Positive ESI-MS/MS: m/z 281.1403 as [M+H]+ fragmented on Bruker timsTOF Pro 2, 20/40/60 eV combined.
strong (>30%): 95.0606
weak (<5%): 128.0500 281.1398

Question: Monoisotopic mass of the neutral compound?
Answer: 280.1324
Question: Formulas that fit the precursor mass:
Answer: C13H17FN4O2 (-1.9 ppm), C16H16N4O (+2.2 ppm), C9H13FN10 (+7.7 ppm); 19 CHNOPSFCl formulas within 10 ppm
Question: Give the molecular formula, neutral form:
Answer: C16H16N4O
Question: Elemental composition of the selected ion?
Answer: C16H17N4O+
Question: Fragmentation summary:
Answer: 128.0500 C9H6N+, 95.0606 C5H7N2+
Question: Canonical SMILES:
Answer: CN(Cc1nccn1C)C(=O)c1ccc2ccccc2n1
Question: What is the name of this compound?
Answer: N-methyl-N-[(1-methyl-1H-imidazol-2-yl)methyl]quinoline-2-carboxamide
